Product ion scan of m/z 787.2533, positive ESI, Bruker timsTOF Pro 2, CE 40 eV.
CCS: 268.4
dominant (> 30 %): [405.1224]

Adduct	[2M+Na]+
Neutral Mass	382.1317
Formula	C24H18N2O3
